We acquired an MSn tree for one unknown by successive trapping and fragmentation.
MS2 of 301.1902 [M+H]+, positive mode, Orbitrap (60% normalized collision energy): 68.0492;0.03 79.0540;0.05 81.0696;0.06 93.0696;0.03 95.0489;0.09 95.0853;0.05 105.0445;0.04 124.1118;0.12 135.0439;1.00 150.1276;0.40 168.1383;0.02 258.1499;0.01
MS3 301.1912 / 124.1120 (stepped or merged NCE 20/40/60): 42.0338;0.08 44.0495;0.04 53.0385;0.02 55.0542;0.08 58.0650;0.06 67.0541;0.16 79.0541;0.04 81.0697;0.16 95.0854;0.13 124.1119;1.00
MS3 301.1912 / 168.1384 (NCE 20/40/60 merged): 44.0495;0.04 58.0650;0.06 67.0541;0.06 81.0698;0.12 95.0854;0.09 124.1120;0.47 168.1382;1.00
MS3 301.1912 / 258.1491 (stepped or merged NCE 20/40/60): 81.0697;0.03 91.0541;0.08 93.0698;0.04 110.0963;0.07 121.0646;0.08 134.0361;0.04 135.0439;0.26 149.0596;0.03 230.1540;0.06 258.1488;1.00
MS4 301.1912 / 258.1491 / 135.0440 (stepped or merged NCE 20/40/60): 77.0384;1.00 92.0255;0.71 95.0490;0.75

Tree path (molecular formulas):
C18H25N2O2+, minus C10H11NO2 gives C8H14N+
C18H25N2O2+, minus C2H5N gives C16H20NO2+, minus C8H13N gives C8H7O2+
Question: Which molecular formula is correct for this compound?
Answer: C18H24N2O2
Question: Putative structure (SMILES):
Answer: COc1ccccc1C(=O)N1CC(N2CC3CCCC3C2)C1
